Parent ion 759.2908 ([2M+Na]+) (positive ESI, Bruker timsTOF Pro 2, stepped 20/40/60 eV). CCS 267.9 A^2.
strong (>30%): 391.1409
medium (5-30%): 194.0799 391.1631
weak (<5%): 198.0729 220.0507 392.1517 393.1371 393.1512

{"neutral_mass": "368.1503", "formula": "C18H25ClN2O4", "fragments": "194.0799 C8H13NNaO3+", "name": "2-({[2-(3-chlorophenyl)morpholine-4-carbonyl]amino}methyl)-4-methylpentanoic acid", "smiles": "CC(C)CC(CNC(=O)N1CCOC(c2cccc(Cl)c2)C1)C(=O)O"}
